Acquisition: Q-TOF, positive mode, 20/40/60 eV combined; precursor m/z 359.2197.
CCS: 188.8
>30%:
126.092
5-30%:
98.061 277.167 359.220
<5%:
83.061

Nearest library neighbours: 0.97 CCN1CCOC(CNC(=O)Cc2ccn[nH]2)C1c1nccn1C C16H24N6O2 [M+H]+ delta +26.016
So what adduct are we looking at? [M+H]+
Elemental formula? C18H26N6O2
What's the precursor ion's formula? C18H27N6O2+
Main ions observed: 277.167 C14H21N4O2+, 126.092 C7H12NO+, 98.061 C5H8NO+
What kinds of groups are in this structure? amide, tertiary amine, morpholine, imidazole, pyrazole
Putative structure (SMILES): CCN1CCOC(CNC(=O)c2cc(C3CC3)[nH]n2)C1c1nccn1C
